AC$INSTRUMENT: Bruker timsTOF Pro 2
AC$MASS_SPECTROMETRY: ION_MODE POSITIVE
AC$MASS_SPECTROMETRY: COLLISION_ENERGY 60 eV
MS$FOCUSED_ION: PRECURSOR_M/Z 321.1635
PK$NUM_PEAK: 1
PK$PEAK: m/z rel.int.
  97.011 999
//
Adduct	[M+H]+
Formula	C17H24N2O2S
Smiles	C1CC1N(Cc1cccs1)C(=O)NC1C2CCOC2C1(C)C
Name	1-cyclopropyl-3-{7,7-dimethyl-2-oxabicyclo[3.2.0]heptan-6-yl}-1-[(thiophen-2-yl)methyl]urea
